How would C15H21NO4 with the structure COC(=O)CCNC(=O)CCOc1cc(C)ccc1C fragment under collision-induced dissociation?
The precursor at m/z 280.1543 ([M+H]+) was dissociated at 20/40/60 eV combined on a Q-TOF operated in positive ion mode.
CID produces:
(280.1563 5%) = C15H22NO4+; (248.1293 61%) = C14H18NO3+; (206.1184 30%) = C12H16NO2+; (177.0921 100%) = C11H13O2+; (158.0821 11%) = C7H12NO3+; (135.0813 70%) = C9H11O+;
(126.0558 4%) = C6H8NO2+; (123.0816 5%) = C8H11O+; (107.0865 4%) = C8H11+; (105.0707 77%) = C8H9+; (104.0706 26%) = C4H10NO2+; (103.0550 15%) = C8H7+;
(91.0554 3%) = C7H7+; (87.0450 10%) = C4H7O2+; (79.0552 15%) = C6H7+; (77.0396 15%) = C6H5+
Collision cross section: 170.0
